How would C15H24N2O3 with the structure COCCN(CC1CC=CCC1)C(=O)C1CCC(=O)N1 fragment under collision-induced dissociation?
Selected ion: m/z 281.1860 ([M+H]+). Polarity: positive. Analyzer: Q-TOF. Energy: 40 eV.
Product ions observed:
            ProductMz RelativeIntensity [%]                   ion
               67.055                    13                 C5H7+
               72.045                     9               C3H6NO+
               84.045                   100               C4H6NO+
               93.071                    11                 C7H9+
               95.086                    90                C7H11+
              138.128                    48               C9H16N+
              166.123                    14             C10H16NO+
              170.155                    31             C10H20NO+
Collision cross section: 169.7
